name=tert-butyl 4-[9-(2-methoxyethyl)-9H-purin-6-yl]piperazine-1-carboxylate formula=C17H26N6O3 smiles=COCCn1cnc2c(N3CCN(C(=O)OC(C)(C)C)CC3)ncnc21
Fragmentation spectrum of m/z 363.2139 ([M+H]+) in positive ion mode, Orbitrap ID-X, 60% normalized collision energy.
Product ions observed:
TALL (30-100%): m/z 162.077 [C7H8N5+],220.119 [C10H14N5O+]
MEDIUM (5-30%): m/z 57.070 [C4H9+],59.049 [C3H7O+],70.065 [C4H8N+],136.061 [C5H6N5+],188.093 [C9H10N5+],194.103 [C8H12N5O+],263.161 [C12H19N6O+]
SHORT (0-5%): m/z 135.066 [C6H7N4+],176.093 [C8H10N5+],231.135 [C11H15N6+],246.135 [C12H16N5O+]
